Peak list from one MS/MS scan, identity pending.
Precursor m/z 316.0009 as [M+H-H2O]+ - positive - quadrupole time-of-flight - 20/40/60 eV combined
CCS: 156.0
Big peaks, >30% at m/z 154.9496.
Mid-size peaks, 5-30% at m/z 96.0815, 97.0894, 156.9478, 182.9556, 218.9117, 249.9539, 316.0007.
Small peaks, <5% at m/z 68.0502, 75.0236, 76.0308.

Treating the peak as [M+H-H2O]+ leaves a neutral of 316.0009 + 17.0033 = 333.0042 Da.
The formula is C12H16BrNO3S (+2.3 ppm, RDBE 5).
Interpretation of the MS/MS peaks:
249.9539 C7H9BrNO2S+, loss of C5H6
218.9117 C6H4BrO2S+, loss of C6H11N
154.9496 C6H4Br+, loss of C6H11NO2S
97.0894 C6H11N+, loss of C6H4BrO2S
96.0815 C6H10N+, loss of C6H5BrO2S
76.0308 C6H4+, loss of C6H11BrNO2S
Parts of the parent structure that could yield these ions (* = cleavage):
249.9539 *N(C)S(=O)(=O)c1cccc(Br)c1
218.9117 *S(=O)(=O)c1cccc(Br)c1
154.9496 *c1cccc(Br)c1
97.0894 *CC1(CN(*)C)CC1
Result: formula C12H16BrNO3S, SMILES CN(CC1(CO)CC1)S(=O)(=O)c1cccc(Br)c1
